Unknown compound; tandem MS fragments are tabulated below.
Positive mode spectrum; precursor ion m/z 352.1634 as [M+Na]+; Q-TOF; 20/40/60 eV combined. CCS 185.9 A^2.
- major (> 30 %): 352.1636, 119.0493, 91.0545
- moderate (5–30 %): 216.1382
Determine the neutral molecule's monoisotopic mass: 329.1739
Which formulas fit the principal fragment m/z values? 216.1382 C14H18NO+, 119.0493 C8H7O+, 91.0545 C7H7+
Anyone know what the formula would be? C18H23N3O3
Resolved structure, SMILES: COCc1nc(C2CCCCCN2C(=O)c2cccc(C)c2)no1
Known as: 2-[5-(methoxymethyl)-1,2,4-oxadiazol-3-yl]-1-(3-methylbenzoyl)azepane
